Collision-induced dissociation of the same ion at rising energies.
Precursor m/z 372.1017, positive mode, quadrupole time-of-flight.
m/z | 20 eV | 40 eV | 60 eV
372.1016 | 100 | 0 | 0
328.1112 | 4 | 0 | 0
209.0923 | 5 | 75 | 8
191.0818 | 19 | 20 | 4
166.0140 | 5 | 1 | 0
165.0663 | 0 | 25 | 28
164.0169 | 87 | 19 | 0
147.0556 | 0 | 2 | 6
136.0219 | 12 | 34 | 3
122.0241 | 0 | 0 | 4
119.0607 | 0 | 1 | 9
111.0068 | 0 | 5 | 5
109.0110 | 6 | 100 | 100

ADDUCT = [M+H]+
FORMULA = C18H17N3O4S
SMILES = O=C(OCc1coc(-c2cccs2)n1)c1ccc(N2CCOCC2)nc1
